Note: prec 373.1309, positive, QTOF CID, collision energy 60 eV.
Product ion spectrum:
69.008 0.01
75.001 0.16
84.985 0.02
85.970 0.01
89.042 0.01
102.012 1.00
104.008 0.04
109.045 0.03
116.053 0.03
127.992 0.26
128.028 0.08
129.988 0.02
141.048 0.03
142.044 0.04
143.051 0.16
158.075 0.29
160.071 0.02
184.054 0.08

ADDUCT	[M+H]+
FRAGMENTS	158.075 C6H12N3S+; 127.992 C3H2N3OS+; 102.012 C2H4N3S+
FORMULA	C16H19F3N4OS
RDBE	8
SMILES	s1c(NC(=O)NC(Cc2ccccc2)C(F)(F)F)nnc1C(C)(C)C
